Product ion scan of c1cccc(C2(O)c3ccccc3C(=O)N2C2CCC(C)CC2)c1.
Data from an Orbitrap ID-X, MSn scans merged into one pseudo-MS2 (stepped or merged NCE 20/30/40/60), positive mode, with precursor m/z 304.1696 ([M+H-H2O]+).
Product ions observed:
51.023	12
55.054	8
75.023	16
76.018	6
97.101	2
102.034	10
120.044	12
130.029	74
208.076	100
304.169	19
